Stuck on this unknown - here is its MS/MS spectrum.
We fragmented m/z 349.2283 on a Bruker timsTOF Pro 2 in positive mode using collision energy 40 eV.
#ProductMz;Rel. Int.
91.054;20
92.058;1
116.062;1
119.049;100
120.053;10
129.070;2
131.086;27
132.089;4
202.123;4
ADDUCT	[M+H]+
FORMULA	C23H28N2O
NAME	1-(4-methylbenzoyl)-N-(1,2,3,4-tetrahydronaphthalen-2-yl)piperidin-4-amine
SMILES	Cc1ccc(C(=O)N2CCC(NC3CCc4ccccc4C3)CC2)cc1
